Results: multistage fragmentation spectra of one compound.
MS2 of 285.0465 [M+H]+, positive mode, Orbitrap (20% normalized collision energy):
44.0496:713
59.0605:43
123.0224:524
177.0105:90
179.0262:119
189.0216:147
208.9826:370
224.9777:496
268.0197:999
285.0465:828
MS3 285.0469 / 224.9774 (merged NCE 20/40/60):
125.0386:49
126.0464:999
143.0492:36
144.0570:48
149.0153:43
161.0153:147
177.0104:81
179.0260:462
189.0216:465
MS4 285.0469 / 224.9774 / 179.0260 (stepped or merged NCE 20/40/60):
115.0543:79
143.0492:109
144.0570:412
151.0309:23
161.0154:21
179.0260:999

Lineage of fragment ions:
C12H14ClN2O2S+, minus C2H8N2 gives C10H6ClO2S+
What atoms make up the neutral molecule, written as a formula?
C12H13ClN2O2S
What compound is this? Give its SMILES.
NCCNS(=O)(=O)c1cccc2c(Cl)cccc12
